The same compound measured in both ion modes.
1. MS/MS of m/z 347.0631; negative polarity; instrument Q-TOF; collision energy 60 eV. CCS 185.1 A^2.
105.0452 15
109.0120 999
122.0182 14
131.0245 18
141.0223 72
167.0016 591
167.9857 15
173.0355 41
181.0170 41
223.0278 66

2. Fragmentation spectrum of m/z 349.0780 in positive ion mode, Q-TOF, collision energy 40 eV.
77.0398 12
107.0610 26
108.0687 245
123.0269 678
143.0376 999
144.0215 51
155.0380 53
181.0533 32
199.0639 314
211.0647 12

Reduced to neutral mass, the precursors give 348.0704 from 347.0631 as [M-H]-; 348.0707 from 349.0780 as [M+H]+.
- Provide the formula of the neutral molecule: C17H17ClN2O2S
- Assign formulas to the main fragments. from the [M+H]+ precursor, 199.0639 C9H12ClN2O+, 181.0533 C9H10ClN2+, 155.0380 C7H8ClN2+, 143.0376 C6H8ClN2+, 123.0269 C7H7S+
- Report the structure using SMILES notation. CCC(=O)Nc1ccc(Cl)c(NC(=O)CSc2ccccc2)c1
